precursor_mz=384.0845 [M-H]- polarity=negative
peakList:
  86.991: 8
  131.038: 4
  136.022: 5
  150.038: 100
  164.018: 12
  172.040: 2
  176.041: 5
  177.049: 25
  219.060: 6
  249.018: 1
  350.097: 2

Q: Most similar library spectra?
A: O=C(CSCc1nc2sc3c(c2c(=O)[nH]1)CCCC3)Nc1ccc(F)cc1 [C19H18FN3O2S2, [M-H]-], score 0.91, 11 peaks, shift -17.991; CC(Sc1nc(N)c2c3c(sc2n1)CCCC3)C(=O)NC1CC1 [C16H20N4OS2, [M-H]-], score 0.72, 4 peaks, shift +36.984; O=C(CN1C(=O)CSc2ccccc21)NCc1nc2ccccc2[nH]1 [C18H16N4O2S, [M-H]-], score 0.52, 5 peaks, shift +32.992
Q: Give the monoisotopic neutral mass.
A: 385.0919
Q: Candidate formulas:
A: C19H19N3O2S2 (-0.2 ppm), C14H20ClN7S2 (+2.0 ppm), C14H16F5N3O2S (+8.9 ppm); 150 CHNOPSFCl formulas within 10 ppm
Q: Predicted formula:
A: C19H19N3O2S2
Q: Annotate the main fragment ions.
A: 177.049 C9H9N2S-; 164.018 C8H6NOS-; 150.038 C8H8NS-
Q: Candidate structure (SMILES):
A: O=C(CSCc1nc2sc3c(c2c(=O)[nH]1)CCCC3)Nc1ccccc1
Q: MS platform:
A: Bruker timsTOF Pro 2
Q: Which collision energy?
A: 40 eV
Q: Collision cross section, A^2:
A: 194.2
